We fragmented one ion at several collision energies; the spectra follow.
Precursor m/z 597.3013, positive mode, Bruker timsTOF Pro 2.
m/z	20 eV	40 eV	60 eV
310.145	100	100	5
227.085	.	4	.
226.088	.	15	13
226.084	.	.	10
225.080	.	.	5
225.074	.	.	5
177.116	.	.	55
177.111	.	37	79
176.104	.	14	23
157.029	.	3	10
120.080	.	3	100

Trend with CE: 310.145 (C14H25NNaO3S+) dominant early, 120.080 (C8H10N+) dominant late.
Adduct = [2M+Na]+
Fragments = 310.145 C14H25NNaO3S+, 226.088 C9H17NNaO2S+, 176.104 C9H15NNaO+, 157.029 C5H10NaO2S+, 120.080 C8H10N+
Formula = C14H25NO3S
Smiles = C(=O)(NC1CCCCC1)C(C)S(=O)C1CCOC1C
